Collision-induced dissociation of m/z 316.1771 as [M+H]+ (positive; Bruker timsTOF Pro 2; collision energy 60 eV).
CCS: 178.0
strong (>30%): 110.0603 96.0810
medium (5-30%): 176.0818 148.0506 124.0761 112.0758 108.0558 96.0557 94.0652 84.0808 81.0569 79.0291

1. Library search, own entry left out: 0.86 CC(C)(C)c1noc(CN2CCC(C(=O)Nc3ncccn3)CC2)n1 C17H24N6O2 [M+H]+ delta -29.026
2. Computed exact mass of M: 315.1695
3. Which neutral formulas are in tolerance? C16H21N5O2 (+0.9 ppm), C11H21F4N5O (+5.1 ppm), C13H25N5O2S (-9.7 ppm); 24 CHNOPSFCl formulas within 10 ppm
4. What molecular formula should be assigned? C16H21N5O2
5. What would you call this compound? 1-[(4,5-dimethyl-1,3-oxazol-2-yl)methyl]-N-(pyrimidin-2-yl)piperidine-4-carboxamide
6. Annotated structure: Cc1nc(CN2CCC(C(=O)Nc3ncccn3)CC2)oc1C
